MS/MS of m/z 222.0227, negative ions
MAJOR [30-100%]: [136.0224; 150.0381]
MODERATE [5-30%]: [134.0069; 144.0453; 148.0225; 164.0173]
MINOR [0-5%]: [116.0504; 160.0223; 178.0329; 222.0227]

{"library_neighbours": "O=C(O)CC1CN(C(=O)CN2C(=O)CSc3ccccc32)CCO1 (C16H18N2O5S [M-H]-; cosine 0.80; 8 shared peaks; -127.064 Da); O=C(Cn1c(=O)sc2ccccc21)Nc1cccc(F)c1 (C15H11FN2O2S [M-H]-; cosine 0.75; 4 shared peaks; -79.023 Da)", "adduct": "[M-H]-", "formula": "C10H9NO3S", "fragments": "150.0381 C8H8NS-, 148.0225 C8H6NS-, 144.0453 C9H6NO-, 136.0224 C7H6NS-, 134.0069 C7H4NS-", "smiles": "O=C(O)CN1C(=O)CSc2ccccc21", "instrument": "Orbitrap ID-X", "collision_energy": "NCE 30"}
